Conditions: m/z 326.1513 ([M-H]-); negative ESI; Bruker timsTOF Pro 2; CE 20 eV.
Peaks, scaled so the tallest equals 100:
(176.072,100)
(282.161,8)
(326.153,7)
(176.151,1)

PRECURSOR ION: C18H20N3O3-
FORMULA: C18H21N3O3
SMILES: C1c2ccccc2CN(C(=O)Cc2c(C)nn(C)c2C)C1C(=O)O
